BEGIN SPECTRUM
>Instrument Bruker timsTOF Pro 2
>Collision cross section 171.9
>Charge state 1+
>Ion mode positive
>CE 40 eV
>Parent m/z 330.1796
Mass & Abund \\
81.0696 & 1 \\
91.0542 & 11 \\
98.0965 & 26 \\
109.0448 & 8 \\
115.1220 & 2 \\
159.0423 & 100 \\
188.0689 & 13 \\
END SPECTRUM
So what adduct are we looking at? [M+H]+. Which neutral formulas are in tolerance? C11H28FN5OS2 (+1.2 ppm), C11H28N3O6P (+2.3 ppm), C16H22F3N3O (+2.5 ppm), C10H27N5O5S (-2.9 ppm), C12H29FN3O2PS (+6.4 ppm); 33 CHNOPSFCl formulas within 10 ppm. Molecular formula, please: C16H22F3N3O. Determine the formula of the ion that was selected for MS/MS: C16H23F3N3O+. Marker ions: 91.0542 = benzyl/tropylium. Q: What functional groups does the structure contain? amide; primary amine; secondary amine; benzene ring; piperidine; trifluoromethyl. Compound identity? 1-(4-amino-2-methylpiperidin-1-yl)-2-[(2,2,2-trifluoro-1-phenylethyl)amino]ethan-1-one. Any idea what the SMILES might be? CC1CC(N)CCN1C(=O)CNC(c1ccccc1)C(F)(F)F.
